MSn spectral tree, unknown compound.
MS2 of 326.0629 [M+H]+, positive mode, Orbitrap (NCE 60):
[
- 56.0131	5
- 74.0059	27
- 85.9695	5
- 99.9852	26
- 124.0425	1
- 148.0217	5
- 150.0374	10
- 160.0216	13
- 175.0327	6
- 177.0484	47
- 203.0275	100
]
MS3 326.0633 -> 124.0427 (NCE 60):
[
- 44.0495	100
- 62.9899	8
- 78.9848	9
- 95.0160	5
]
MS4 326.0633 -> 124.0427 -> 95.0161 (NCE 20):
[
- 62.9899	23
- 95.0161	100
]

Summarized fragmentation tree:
C13H16N3O3S2+ -(C10H6N2OS)-> C3H10NO2S+ -(CH3N)-> C2H7O2S+
1. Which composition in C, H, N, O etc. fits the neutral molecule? C13H15N3O3S2
2. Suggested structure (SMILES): CS(=O)(=O)CCNC(=O)Nc1cc(-c2ccccc2)ns1
